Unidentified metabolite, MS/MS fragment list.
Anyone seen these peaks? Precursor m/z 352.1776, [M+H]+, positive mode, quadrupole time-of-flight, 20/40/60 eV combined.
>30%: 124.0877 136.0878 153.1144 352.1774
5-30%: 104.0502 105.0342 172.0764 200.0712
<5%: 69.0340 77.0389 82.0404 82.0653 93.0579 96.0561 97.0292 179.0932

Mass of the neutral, [M+H]+ basis: 352.1776 - 1.0073 = 351.1703 Da
Accurate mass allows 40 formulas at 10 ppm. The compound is C19H21N5O2 (+2.3 ppm, 12 rings plus double bonds).
Going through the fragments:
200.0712 C12H10NO2+, loss of C7H12N4
179.0932 C8H11N4O+, loss of C11H11NO
172.0764 C11H10NO+, loss of C8H12N4O
153.1144 C7H13N4+, loss of C12H9NO2
136.0878 C7H10N3+, loss of C12H12N2O2
124.0877 C6H10N3+, loss of C13H12N2O2
82.0653 C5H8N+, loss of C14H14N4O2
The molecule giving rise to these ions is c1ccccc1-c1nc(CC(=O)NCc2nnc3n2CCCC3)c(C)o1 (C19H21N5O2).
